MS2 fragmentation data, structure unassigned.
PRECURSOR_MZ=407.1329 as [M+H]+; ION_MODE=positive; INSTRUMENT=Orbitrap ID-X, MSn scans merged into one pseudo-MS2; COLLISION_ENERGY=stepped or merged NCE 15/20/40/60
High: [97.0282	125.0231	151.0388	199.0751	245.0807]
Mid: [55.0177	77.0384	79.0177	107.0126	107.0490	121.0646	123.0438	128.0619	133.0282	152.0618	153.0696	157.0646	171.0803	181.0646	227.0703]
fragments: 245.0807 C14H13O4+; 227.0703 C14H11O3+; 199.0751 C13H11O2+; 181.0646 C13H9O+; 151.0388 C8H7O3+; 125.0231 C6H5O3+; 123.0438 C7H7O2+; 97.0282 C5H5O2+
formula: C20H22O9
rdbe: 10
smiles: C(=Cc1cc(O)cc(O)c1OC1OC(CO)C(O)C(O)C1O)c1ccc(O)cc1
